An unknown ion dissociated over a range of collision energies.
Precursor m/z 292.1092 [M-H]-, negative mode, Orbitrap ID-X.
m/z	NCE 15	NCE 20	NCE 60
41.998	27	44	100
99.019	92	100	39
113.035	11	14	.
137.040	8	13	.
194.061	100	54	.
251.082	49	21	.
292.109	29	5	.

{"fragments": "113.035 C4H5N2O2-; 41.998 CNO-", "formula": "C14H16FN3O3", "smiles": "Cc1nocc1NC(=O)NCC(C)(O)c1ccc(F)cc1"}
